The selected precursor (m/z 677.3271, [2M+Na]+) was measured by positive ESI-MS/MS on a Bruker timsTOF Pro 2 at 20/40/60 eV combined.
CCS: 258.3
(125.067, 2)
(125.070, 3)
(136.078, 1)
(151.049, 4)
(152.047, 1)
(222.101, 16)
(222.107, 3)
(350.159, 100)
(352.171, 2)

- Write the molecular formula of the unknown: C17H21N5O2
- Identify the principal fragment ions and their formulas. 350.159 C17H21N5NaO2+, 222.101 C12H13N3Na+, 151.049 C5H8N2NaO2+
- Substructures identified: amide, urea, benzene ring, pyrazole
- What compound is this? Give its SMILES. CCNC(=O)CNC(=O)Nc1c2c(nn1-c1ccccc1)CCC2
